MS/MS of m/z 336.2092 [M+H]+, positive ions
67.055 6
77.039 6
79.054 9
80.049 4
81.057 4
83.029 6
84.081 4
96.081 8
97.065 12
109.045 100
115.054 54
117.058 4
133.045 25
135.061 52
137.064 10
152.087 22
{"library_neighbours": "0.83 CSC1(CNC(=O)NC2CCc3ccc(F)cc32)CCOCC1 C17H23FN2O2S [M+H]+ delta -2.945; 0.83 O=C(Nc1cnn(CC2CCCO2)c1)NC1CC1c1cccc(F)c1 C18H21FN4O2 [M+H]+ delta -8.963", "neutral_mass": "335.2009", "formula": "C18H26FN3O2", "rdbe": "7", "smiles": "CN(C)C1(CNC(=O)NC2CC2c2cccc(F)c2)CCOCC1", "instrument": "Bruker timsTOF Pro 2", "collision_energy": "60 eV", "ccs": "179.3"}
